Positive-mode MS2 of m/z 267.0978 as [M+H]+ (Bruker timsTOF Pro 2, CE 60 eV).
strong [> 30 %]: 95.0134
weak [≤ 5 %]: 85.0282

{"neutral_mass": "266.0903", "formula": "C12H14N2O5", "fragments": "95.0134 C5H3O2+", "smiles": "CC(NC(=O)c1ccco1)C(=O)NC1COC(=O)C1"}
